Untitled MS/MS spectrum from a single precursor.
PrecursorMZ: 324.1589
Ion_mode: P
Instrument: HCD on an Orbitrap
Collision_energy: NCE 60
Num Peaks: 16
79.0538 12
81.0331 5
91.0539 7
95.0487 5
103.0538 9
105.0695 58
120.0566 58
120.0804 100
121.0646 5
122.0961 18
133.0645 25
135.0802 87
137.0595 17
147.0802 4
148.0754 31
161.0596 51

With [M+H]+ as the ion type, we get M = 324.1589 - 1.0073 = 323.1516.
Formula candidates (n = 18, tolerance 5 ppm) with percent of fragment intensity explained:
C15H22ClN5O +1.0 ppm, 100%
C14H22N5O2P +1.6 ppm, 100%
C20H21NO3 -1.6 ppm, 100%
C13H18FN7O2 +3.2 ppm, 100%
Candidate C20H21NO3 preferred (-1.6 ppm, RDBE 11); candidates such as C15H22ClN5O achieve the same coverage only with more heteroatom kinds.
Subformula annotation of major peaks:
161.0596 C10H9O2+, loss of C10H13NO
135.0802 C9H11O+, loss of C11H11NO2
120.0804 C8H10N+, loss of C12H12O3
120.0566 C8H8O+, loss of C12H14NO2
105.0695 C8H9+, loss of C12H13NO3
Matched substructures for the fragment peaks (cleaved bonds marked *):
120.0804 *N(*)c1ccc(C)cc1C
120.0566 *C(*)c1ccc(OC)cc1
105.0695 *c1ccc(C)cc1C
Record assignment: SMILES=COc1ccc(C2CC(=O)N(c3ccc(C)cc3C)C(=O)C2)cc1; formula=C20H21NO3
